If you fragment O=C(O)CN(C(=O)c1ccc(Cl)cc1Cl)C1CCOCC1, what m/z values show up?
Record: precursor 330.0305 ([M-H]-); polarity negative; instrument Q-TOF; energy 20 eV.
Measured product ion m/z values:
mass  RelativeIntensity (%)  assignment
144.961  100  C6H3Cl2-
154.044  4
250.064  6  C13H13ClNO2-
286.041  6  C13H14Cl2NO2-
330.030  82  C14H14Cl2NO4-
CCS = 174.8
